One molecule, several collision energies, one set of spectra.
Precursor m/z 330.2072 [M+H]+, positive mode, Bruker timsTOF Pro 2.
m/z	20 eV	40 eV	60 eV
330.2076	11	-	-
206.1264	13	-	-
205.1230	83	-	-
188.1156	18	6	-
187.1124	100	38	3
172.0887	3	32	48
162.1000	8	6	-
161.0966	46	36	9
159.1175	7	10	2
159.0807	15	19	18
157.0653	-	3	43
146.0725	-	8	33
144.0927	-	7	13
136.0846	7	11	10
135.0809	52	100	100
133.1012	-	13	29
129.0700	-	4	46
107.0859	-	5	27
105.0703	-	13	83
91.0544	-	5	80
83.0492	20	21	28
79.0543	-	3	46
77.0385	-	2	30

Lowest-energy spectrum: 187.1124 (C13H15O+) on top. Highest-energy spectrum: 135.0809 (C9H11O+) on top.
FORMULA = C20H27NO3
SMILES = Cc1ccc(CNC(=O)CC2C=CCC2)c(OCC2CCOC2)c1
